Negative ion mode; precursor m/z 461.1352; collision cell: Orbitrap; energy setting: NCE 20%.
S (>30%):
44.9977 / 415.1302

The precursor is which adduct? [M+HCOO]-. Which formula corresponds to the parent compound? C24H20N2O5. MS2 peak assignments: 415.1302 C24H19N2O5-; 44.9977 CHO2-. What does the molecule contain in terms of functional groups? amide, lactam, benzene ring. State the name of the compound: N-(1,3-BENZODIOXOL-5-YLMETHYL)-10-ETHYL-11-OXO-10,11-DIHYDRODIBENZO[B,F][1,4]OXAZEPINE-8-CARBOXAMIDE. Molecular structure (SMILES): c1cc(C(=O)NCc2ccc3c(c2)OCO3)cc2c1Oc1ccccc1C(=O)N2CC.
